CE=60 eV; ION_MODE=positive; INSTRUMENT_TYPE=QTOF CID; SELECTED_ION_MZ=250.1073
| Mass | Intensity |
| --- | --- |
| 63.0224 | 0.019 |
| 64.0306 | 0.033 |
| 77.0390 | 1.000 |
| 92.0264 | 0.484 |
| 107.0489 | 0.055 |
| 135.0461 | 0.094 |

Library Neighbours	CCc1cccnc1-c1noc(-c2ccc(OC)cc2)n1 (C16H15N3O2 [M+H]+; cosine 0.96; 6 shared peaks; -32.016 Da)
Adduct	[M+H]+
Formula	C13H15NO4
Diagnostic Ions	77.0390 = phenyl
Smiles	COc1ccc(C(=O)N2CCCC2C(=O)O)cc1
